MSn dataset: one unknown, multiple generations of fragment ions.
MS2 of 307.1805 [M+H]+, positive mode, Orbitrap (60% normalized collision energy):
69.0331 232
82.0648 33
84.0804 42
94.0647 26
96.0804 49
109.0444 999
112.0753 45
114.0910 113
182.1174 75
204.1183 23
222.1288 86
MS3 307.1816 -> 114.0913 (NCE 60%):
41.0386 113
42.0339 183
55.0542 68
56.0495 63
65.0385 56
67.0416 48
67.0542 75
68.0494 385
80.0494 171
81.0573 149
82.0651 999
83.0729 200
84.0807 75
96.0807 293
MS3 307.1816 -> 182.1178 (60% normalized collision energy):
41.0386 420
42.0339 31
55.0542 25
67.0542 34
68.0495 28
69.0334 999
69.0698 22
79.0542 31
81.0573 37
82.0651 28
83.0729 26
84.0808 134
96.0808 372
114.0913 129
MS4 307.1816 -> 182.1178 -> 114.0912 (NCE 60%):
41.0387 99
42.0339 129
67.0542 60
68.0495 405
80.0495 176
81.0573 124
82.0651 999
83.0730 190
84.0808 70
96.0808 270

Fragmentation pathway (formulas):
C17H24FN2O2+ -(C11H12FNO)-> C6H12NO+
C17H24FN2O2+ -(C7H8FN)-> C10H16NO2+ -(C4H4O)-> C6H12NO+
{"formula": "C17H23FN2O2", "smiles": "O=C(NC1CN(Cc2cccc(F)c2)CCC1CO)C1CC1"}
